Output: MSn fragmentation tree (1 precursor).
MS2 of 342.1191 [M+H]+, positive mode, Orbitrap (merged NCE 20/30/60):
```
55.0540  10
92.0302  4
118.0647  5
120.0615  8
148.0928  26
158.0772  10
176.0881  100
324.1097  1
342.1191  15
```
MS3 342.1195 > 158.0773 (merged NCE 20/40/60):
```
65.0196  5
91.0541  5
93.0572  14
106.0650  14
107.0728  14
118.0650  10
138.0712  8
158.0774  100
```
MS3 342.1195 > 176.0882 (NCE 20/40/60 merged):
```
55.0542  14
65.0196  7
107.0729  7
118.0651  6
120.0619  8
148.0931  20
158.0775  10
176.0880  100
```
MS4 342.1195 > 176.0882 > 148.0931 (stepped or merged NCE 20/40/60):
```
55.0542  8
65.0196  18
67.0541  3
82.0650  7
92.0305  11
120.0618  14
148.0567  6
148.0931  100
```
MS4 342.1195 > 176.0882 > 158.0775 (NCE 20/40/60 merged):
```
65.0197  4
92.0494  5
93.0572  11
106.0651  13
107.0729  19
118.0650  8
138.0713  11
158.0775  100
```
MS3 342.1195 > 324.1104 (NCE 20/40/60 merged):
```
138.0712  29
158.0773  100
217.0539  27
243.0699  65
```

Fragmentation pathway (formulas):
C14H18F2N5OS+ -(C6H8N4OS)-> C8H10F2N+
C14H18F2N5OS+ -(C6H6N4S)-> C8H12F2NO+ -(CO)-> C7H12F2N+
C14H18F2N5OS+ -(C6H6N4S)-> C8H12F2NO+ -(H2O)-> C8H10F2N+
C14H18F2N5OS+ -(H2O)-> C14H16F2N5S+
1. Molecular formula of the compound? C14H17F2N5OS
2. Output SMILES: O=C(Nc1cn[nH]c1-c1nccs1)C1CCN(CC(F)F)CC1
